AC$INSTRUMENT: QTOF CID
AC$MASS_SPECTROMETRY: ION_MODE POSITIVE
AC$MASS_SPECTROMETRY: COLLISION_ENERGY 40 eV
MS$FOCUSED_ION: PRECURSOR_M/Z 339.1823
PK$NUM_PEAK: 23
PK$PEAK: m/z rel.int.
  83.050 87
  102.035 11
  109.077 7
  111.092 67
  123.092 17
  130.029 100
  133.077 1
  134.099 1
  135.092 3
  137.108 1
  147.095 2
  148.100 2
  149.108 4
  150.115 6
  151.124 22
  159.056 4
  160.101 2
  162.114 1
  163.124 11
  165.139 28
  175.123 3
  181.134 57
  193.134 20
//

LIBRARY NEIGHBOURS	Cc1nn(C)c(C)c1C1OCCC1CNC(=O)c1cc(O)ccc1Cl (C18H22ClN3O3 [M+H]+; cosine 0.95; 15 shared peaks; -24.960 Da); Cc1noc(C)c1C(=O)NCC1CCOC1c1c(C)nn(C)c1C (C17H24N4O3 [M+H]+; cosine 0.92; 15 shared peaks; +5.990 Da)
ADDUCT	[M+H]+
NEUTRAL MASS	338.1743
CANDIDATE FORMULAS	C10H24FN8O2P (+1.9 ppm), C19H22N4O2 (+2.2 ppm), C18H26O6 (+6.2 ppm); 38 CHNOPSFCl formulas within 10 ppm
FORMULA	C19H22N4O2
RDBE	11
SMILES	Cc1nn(C)c(C)c1C1OCCC1CNC(=O)c1cccc(C#N)c1
